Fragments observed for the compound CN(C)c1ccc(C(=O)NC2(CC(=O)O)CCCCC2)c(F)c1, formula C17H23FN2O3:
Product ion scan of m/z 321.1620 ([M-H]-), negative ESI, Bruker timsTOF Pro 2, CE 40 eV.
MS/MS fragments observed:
peak_list = {118.0656: 44, 138.0727: 100, 181.0779: 25, 321.1619: 7}
CCS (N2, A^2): 186.1
